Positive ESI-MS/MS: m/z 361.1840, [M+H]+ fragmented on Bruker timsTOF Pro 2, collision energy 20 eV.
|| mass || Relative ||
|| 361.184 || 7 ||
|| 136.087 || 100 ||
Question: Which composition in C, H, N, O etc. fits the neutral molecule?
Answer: C19H22F2N4O
Question: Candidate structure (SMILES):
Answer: Cn1ncc2c1CCNC2C(=O)N1CCC(c2ccc(F)cc2F)CC1
